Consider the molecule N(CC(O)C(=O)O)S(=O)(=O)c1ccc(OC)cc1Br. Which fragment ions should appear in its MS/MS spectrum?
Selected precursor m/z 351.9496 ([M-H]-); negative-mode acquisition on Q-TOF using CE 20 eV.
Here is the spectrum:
**LARGE (30-100%)** 263.934 [C7H7BrNO3S-] 351.949 [C10H11BrNO6S-]
**MEDIUM (5-30%)** 228.035 [C9H10NO4S-] 272.025 [C10H10NO6S-]
**SMALL (0-5%)** 78.919 [Br-] 184.950 187.010
Ion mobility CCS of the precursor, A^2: 165.3
